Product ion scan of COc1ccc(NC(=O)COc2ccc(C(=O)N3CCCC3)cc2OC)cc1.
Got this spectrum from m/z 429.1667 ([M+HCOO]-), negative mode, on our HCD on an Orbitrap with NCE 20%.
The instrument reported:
44.998 79
89.024 9
220.097 79 C12H14NO3-
323.139 74 C19H19N2O3-
325.155 20 C19H21N2O3-
383.161 100 C21H23N2O5-
